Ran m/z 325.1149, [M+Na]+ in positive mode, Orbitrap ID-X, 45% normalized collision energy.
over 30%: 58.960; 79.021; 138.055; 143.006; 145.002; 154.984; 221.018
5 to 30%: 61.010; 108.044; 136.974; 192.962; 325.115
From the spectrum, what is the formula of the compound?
C16H18N2O4
Top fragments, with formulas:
138.055 C7H8NO2+, 108.044 C6H6NO+
Structural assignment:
O=C(NC1CCCCC1NC(=O)c1ccco1)c1ccco1
Which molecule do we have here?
N-[2-(2-furoylamino)cyclohexyl]-2-furamide
